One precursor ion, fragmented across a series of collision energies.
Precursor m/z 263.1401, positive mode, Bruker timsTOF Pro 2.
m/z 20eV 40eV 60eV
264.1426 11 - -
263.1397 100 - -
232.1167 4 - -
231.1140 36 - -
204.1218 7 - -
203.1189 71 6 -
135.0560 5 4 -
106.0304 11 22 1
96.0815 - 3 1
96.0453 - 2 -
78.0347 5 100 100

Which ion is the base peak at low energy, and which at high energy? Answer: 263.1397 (C14H19N2O3+) and 78.0347 (C5H4N+), respectively.
adduct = [M+H]+
fragments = 231.1140 C13H15N2O2+; 203.1189 C12H15N2O+; 106.0304 C6H4NO+; 78.0347 C5H4N+
formula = C14H18N2O3
smiles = N1(C(=O)c2ccccn2)CCC(C(=O)OC)C(C)C1
